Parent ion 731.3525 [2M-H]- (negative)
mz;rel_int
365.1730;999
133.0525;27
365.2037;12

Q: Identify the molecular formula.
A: C19H22N6O2
Q: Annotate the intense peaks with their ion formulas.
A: 365.1730 C19H21N6O2-
Q: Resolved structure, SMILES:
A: CCC(C)C(=O)Nc1cccc(CNC(=O)c2nc3nccc(C)n3n2)c1
Q: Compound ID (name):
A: 7-methyl-N-{[3-(2-methylbutanamido)phenyl]methyl}-[1,2,4]triazolo[1,5-a]pyrimidine-2-carboxamide
Q: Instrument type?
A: Bruker timsTOF Pro 2
Q: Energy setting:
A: 40 eV
Q: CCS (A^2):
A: 263.0
